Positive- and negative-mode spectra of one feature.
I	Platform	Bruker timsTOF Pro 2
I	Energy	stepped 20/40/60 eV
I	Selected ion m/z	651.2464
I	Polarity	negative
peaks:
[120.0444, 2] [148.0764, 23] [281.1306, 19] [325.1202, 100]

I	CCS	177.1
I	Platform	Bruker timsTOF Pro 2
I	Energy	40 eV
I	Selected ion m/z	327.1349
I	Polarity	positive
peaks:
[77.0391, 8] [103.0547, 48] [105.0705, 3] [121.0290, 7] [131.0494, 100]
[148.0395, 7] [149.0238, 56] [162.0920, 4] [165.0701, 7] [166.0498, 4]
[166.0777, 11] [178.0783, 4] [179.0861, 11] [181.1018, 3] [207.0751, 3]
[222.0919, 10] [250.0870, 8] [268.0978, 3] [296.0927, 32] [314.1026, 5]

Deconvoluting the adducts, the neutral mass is 326.1268 from 651.2464 as [2M-H]-, 326.1276 from 327.1349 as [M+H]+.
Q: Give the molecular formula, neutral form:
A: C18H18N2O4
Q: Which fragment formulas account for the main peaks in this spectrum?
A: from the [M+H]+ precursor, 296.0927 C17H14NO4+, 222.0919 C15H12NO+, 149.0238 C8H5O3+, 131.0494 C9H7O+, 103.0547 C8H7+
Q: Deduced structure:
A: CNC(=O)c1cccc(CCNC(=O)c2ccc(C(=O)O)cc2)c1
